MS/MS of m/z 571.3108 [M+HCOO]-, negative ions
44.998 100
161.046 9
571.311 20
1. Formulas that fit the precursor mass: C28H45F2N2O3P (-1.9 ppm), C22H39FN10O4 (-2.6 ppm), C28H46O9 (-3.0 ppm), C30H49ClFO2P (-3.2 ppm); 79 CHNOPSFCl formulas within 5 ppm
2. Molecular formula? C28H46O9
3. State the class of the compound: Lipids and lipid-like molecules > Prenol lipids > Terpene glycosides
4. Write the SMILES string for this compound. CC(=O)OC(COC1OC(CO)C(O)C(O)C1O)C1(C)C=C2CCC3C(C)(C)C(O)CCC3(C)C2CC1
5. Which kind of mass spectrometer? Orbitrap ID-X
6. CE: 20% (normalized)
